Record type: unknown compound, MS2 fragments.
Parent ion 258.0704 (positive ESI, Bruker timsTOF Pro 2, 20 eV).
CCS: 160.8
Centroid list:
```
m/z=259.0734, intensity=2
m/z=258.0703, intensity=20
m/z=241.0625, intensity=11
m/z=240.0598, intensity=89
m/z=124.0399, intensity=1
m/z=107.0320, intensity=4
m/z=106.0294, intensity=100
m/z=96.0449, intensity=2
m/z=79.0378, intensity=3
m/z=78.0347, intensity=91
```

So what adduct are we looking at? [M+H]+. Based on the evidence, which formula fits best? C13H11N3OS. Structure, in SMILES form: Cc1sc(NC(=O)c2ccccn2)c(C#N)c1C. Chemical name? N-(3-cyano-4,5-dimethylthiophen-2-yl)pyridine-2-carboxamide.
